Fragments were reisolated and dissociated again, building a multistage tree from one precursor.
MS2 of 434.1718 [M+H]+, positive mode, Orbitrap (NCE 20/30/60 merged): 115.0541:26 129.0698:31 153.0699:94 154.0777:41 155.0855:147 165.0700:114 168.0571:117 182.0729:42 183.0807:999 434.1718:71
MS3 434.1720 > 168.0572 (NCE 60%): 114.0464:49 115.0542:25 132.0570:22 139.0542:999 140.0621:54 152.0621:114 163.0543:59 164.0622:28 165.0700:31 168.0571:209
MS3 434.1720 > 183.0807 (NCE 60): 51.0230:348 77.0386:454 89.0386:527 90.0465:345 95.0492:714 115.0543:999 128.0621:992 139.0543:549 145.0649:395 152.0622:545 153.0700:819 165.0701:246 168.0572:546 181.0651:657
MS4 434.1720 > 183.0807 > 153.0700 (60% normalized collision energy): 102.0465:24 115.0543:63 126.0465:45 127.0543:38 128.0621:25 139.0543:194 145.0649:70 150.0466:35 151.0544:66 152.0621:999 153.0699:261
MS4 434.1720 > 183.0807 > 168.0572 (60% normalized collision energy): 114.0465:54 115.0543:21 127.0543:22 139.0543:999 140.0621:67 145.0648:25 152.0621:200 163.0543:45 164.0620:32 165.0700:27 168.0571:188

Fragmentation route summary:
C24H24N3O5+ -(C12H16N3O4)-> C12H8O+
C24H24N3O5+ -(C11H13N3O4)-> C13H11O+ -(CH2O)-> C12H9+
C24H24N3O5+ -(C11H13N3O4)-> C13H11O+ -(CH3)-> C12H8O+
formula	C24H23N3O5
class	Benzenoids > Benzene and substituted derivatives > Diphenylethers
smiles	O=C(Oc1ccc([N+](=O)[O-])cc1)N1CCN(Cc2cccc(Oc3ccccc3)c2)CC1
